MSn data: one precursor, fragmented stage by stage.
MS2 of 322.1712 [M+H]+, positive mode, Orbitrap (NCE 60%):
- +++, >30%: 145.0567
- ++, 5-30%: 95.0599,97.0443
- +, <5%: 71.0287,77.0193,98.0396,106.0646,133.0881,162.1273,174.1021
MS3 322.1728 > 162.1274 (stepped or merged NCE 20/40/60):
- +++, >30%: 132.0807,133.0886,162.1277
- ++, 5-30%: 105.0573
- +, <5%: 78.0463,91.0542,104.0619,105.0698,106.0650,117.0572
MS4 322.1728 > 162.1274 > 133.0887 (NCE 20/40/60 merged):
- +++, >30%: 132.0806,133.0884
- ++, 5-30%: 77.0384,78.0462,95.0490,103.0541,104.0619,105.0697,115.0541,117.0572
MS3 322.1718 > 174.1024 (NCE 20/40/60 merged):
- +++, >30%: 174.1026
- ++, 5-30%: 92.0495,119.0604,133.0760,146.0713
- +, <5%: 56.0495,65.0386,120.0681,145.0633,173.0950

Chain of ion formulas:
C17H22F2N3O+ -(C6H6F2N2O)-> C11H16N+ -(C2H5)-> C9H11N+
FORMULA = C17H21F2N3O
SMILES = CCC(C)c1ccc(NC(=O)Cn2nc(C(F)F)cc2C)cc1
